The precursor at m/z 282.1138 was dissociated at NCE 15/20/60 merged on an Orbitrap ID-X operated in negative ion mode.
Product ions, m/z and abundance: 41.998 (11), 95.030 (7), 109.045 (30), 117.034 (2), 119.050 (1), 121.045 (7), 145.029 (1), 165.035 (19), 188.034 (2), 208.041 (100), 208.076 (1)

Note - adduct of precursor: [M-H]-. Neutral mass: 283.1220. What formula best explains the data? C14H18FNO4. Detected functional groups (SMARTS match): carboxylic acid; carbamate; benzene ring; aryl fluoride. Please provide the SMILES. OC(=O)C(Cc1ccccc1F)NC(=O)OC(C)(C)C.
